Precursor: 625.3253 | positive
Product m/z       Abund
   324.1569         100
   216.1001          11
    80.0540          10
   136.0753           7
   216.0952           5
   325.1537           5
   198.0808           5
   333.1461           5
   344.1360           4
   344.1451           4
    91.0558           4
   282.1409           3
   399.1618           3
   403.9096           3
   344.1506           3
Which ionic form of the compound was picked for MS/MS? [2M+Na]+. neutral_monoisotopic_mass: 301.1678. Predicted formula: C18H23NO3. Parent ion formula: C36H46N2NaO6+. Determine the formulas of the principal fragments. 324.1569 C18H23NNaO3+; 216.1001 C11H15NNaO2+; 136.0753 C8H10NO+. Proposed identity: 3-[2-(cyclopent-2-en-1-yl)acetamido]-2-[(3-methylphenyl)methyl]propanoic acid. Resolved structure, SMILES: Cc1cccc(CC(CNC(=O)CC2C=CCC2)C(=O)O)c1. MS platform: Bruker timsTOF Pro 2. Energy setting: 60 eV. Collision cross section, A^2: 252.7.
